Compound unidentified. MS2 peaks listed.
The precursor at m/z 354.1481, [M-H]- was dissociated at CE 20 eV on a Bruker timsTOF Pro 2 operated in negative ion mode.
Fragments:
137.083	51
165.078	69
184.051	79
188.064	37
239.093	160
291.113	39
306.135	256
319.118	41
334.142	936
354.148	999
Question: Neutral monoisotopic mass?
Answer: 355.1557
Question: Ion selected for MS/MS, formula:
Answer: C17H17FN7O-
Question: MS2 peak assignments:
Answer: 334.142 C17H16N7O-, 239.093 C13H11N4O-, 184.051 C10H6N3O-, 165.078 C7H9N4O-, 137.083 C6H9N4-
Question: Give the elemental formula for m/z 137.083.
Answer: C6H9N4-
Question: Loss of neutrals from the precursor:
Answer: FH (hydrogen fluoride) to 334.142
Question: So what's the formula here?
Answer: C17H18FN7O
Question: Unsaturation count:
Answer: 12
Question: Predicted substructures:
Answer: amide; tertiary amine; benzene ring; pyrazole; aryl fluoride
Question: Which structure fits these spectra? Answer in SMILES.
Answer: c1(-c2n[nH]cc2NC(=O)C2Cn3c(C)nnc3CN2C)ccccc1F
